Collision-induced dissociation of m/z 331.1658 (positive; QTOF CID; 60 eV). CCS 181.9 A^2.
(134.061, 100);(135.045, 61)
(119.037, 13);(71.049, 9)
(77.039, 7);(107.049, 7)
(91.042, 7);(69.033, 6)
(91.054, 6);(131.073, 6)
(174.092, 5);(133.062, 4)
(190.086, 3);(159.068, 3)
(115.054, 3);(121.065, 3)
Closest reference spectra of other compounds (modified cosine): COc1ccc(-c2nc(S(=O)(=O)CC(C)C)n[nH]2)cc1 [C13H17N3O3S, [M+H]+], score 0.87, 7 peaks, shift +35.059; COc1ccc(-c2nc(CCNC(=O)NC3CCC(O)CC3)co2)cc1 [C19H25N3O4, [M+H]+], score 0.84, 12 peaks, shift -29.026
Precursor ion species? [M+H]+
Calculate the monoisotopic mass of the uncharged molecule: 330.1580
Q: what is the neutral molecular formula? C18H22N2O4
Note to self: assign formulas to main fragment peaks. 134.061 C8H8NO+; 77.039 C6H5+; 71.049 C4H7O+
Are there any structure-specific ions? 77.039 = phenyl
Notes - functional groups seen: amide; methoxy; benzene ring
Tentative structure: C(CNC(=O)CC1CCCO1)c1coc(-c2ccc(OC)cc2)n1
Which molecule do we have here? N-{2-[2-(4-methoxyphenyl)-1,3-oxazol-4-yl]ethyl}-2-(oxolan-2-yl)acetamide
